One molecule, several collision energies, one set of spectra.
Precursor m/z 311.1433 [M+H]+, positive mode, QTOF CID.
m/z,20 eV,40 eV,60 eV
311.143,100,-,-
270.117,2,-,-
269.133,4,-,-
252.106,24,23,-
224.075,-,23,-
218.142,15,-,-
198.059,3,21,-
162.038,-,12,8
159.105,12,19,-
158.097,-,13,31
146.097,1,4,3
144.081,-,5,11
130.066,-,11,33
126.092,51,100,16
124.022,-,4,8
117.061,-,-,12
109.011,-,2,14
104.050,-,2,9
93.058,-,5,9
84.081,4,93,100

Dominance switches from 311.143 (C15H23N2O3S+) to 84.081 (C5H10N+) across the collision energy range.
1. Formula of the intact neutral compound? C15H22N2O3S
2. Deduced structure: CCS(=O)(=O)c1ccccc1N1CCCC(NC(C)=O)C1
